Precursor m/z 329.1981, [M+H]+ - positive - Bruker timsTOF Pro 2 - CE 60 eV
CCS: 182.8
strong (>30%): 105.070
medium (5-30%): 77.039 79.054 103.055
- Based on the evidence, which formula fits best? C18H24N4O2
- Please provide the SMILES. C(NC(=O)N(CCC)Cc1ccc(C)cc1)c1nc(C2CC2)no1
